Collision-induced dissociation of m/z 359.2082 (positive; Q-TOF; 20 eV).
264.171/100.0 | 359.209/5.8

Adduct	[M+H]+
Candidate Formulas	C19H26N4O3 (+1.2 ppm), C15H31FO8 (+1.8 ppm), C16H30ClF3N2O (+2.9 ppm), C16H30N4O3S (-8.2 ppm); 44 CHNOPSFCl formulas within 10 ppm
Formula	C19H26N4O3
Precursor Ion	C19H27N4O3+
Fragments	264.171 C14H22N3O2+
Smiles	COC1CC(COc2cccnc2)N(C(=O)CCc2cnn(C)c2C)C1
